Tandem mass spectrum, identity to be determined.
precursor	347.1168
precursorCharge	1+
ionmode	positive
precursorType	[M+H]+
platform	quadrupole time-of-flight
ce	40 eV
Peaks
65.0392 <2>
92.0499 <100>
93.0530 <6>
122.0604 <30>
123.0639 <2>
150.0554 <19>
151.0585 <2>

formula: C18H19ClN2O3
smiles: COc1cc(C)cnc1C(=O)N1CCC(Oc2ccccc2Cl)C1
name: 2-[3-(2-chlorophenoxy)pyrrolidine-1-carbonyl]-3-methoxy-5-methylpyridine
